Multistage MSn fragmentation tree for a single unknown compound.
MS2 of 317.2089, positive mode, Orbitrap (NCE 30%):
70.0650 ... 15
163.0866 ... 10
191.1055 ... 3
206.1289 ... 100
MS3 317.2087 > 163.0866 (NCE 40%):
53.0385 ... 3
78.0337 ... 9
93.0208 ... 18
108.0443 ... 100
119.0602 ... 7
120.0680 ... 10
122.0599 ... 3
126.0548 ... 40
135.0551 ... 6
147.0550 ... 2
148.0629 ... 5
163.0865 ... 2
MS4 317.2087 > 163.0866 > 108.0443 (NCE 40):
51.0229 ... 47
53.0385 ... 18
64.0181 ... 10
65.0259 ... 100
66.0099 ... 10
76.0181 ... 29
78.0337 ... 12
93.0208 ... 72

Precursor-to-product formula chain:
C16H25N6O+ -(C7H14N4)-> C9H11N2O+ -(C3H5N)-> C6H6NO+
Selected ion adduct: [M+H]+
What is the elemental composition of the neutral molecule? C16H24N6O
Structure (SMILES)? CCn1c(C)nnc1CN1CCN(c2cncc(OC)c2)CC1
